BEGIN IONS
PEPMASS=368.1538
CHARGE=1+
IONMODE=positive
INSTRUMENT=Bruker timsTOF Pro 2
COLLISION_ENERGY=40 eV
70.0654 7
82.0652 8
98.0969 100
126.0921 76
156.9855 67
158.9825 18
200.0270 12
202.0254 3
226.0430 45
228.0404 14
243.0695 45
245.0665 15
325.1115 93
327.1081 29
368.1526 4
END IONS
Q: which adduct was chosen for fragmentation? [M+H]+
Possible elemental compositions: C18H23ClFN3O2 (+0.7 ppm), C8H24ClF2N9OS (-4.3 ppm), C13H25F4NO4S (+6.8 ppm), C14H27FN3O3PS (-8.0 ppm); 74 CHNOPSFCl formulas within 10 ppm
Formula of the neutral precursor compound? C18H23ClFN3O2
Annotated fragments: 325.1115 C16H19ClFN2O2+, 243.0695 C11H13ClFN2O+, 226.0430 C11H10ClFNO+, 200.0270 C9H8ClFNO+, 156.9855 C7H3ClFO+, 126.0921 C7H12NO+, 98.0969 C6H12N+, 82.0652 C5H8N+
Canonical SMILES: CC1NCCCC1C(=O)N1CCN(C(=O)c2ccc(Cl)cc2F)CC1
